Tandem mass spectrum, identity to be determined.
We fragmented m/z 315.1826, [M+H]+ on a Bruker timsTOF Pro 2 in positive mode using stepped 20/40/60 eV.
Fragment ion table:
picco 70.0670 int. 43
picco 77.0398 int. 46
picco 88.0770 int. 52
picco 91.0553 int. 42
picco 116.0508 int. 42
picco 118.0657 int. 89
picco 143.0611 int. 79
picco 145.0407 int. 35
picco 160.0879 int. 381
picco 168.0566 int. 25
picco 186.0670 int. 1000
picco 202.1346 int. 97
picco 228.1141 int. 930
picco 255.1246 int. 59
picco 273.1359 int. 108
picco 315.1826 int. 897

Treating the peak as [M+H]+ leaves a neutral of 315.1826 - 1.0073 = 314.1753 Da.
How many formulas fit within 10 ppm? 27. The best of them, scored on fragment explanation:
C9H24ClFN8O +2.4 ppm, 75%
C8H24FN8O2P +3.0 ppm, 93%
C17H22N4O2 +3.3 ppm, 99%
C9H26N6O4S +5.4 ppm, 72%
C12H23ClN8 +6.1 ppm, 74%
On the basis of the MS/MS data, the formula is C17H22N4O2 (+3.3 ppm; 9 rings and double bonds).
Fragment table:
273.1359 C14H17N4O2+, loss of propene (C3H6)
255.1246 C14H15N4O+, loss of C3H8O
228.1141 C13H14N3O+, loss of C4H9NO
202.1346 C12H16N3+, loss of C5H7NO2
186.0670 C10H8N3O+, loss of C7H15NO
160.0879 C9H10N3+, loss of C8H13NO2
143.0611 C9H7N2+, loss of C8H16N2O2
Fragmentation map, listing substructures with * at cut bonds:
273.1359 *n1nc(-c2ccccc2)cc1NC(=O)NC1(CO)CC1
255.1246 *CC1(NC(=O)Nc2cc(-c3ccccc3)nn2*)CC1
228.1141 *C(=O)Nc1cc(-c2ccccc2)nn1C(C)C
202.1346 *Nc1cc(-c2ccccc2)nn1C(C)C
Verdict: CC(C)n1nc(-c2ccccc2)cc1NC(=O)NC1(CO)CC1 (formula C17H22N4O2).
